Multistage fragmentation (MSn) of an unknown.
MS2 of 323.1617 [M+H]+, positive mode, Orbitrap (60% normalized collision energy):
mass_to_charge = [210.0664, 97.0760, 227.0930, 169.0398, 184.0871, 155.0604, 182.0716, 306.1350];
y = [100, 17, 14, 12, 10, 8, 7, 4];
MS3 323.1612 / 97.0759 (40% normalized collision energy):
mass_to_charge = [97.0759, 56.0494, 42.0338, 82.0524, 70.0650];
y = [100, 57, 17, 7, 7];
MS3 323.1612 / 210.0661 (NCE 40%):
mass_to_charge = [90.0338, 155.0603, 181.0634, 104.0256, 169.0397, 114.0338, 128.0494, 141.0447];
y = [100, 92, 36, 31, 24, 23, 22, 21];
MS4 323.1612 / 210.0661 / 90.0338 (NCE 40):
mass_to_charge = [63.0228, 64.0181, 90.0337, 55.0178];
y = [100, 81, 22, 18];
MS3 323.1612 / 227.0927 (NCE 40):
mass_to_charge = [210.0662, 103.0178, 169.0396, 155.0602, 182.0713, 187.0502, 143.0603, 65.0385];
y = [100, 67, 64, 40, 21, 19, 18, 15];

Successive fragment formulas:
C17H19N6O+, minus C12H10N4O gives C5H9N2+
C17H19N6O+, minus C5H11N3 gives C12H8N3O+, minus C6H4N2O gives C6H4N+
C17H19N6O+, minus C5H8N2 gives C12H11N4O+
1. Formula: C17H18N6O
2. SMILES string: Cc1cc(Nc2ccc(C(N)=O)cc2)nc(-n2nc(C)cc2C)n1
